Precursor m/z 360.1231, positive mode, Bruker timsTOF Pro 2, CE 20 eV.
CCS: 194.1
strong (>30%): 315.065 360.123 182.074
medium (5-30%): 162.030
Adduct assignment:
[M+H]+
Molecular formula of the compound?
C17H18ClN5O2
Peak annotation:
315.065 C15H12ClN4O2+, 182.074 C10H13ClN+, 162.030 C7H4N3O2+
Annotation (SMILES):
c1(C(=O)NC(CN(C)C)c2ccc(Cl)cc2)ccc2n[nH]c(=O)n2c1
Can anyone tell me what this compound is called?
N-[1-(4-chlorophenyl)-2-(dimethylamino)ethyl]-3-oxo-2H,3H-[1,2,4]triazolo[4,3-a]pyridine-6-carboxamide
